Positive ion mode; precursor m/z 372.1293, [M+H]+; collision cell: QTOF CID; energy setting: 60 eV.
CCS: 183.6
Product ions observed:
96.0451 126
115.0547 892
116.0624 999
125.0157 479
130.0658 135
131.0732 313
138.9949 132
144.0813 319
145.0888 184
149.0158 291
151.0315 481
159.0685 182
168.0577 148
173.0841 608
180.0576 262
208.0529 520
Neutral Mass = 371.1212
Precursor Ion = C17H21ClF2N3O2+
Fragments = 208.0529 C11H11ClNO+; 180.0576 C10H11ClN+; 145.0888 C10H11N+; 144.0813 C10H10N+; 131.0732 C9H9N+; 130.0658 C6H9FNO+; 115.0547 C9H7+
Formula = C17H20ClF2N3O2
Rdbe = 8
Groups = lactam, urea, benzene ring, aryl chloride
Smiles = CN1C(=O)CC(NC(=O)NCCC2CC2(F)F)C1c1ccc(Cl)cc1
